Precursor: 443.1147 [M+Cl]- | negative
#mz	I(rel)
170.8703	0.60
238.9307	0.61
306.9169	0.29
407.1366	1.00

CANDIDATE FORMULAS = C20H25ClN2O5 (+0.2 ppm), C19H17FN8O2 (-1.4 ppm), C16H18F2N8O3 (-4.2 ppm); 85 CHNOPSFCl formulas within 5 ppm
FORMULA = C20H25ClN2O5
CLASS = Organoheterocyclic compounds > Pyridines and derivatives > Hydropyridines
NAME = Levamlodipine
SMILES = CCOC(=O)C1=C(COCCN)NC(C)=C(C(=O)OC)C1c1ccccc1Cl
INSTRUMENT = Orbitrap ID-X
COLLISION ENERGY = NCE 15%
